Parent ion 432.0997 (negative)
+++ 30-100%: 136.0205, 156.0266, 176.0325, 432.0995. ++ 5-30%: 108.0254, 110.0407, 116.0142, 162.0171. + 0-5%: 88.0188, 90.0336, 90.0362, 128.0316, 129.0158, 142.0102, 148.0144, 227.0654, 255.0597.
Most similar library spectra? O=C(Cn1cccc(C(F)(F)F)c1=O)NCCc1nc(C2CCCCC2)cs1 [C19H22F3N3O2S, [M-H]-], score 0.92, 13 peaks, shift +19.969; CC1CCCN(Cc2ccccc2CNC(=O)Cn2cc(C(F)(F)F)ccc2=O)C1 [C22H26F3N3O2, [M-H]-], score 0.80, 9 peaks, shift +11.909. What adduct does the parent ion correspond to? [M-H]-. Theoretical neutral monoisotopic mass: 433.1072. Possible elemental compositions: C21H18F3N3O2S (-0.5 ppm), C10H20F5N5O6S (+3.5 ppm), C17H21ClFN3O7 (+4.1 ppm), C21H18ClF6N (+8.7 ppm); 253 CHNOPSFCl formulas within 10 ppm. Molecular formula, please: C21H18F3N3O2S. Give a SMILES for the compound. O=C(Cn1cccc(C(F)(F)F)c1=O)NC1CCCc2nc(-c3ccccc3)sc21. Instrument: Bruker timsTOF Pro 2. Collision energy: 20/40/60 eV combined. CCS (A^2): 202.7.
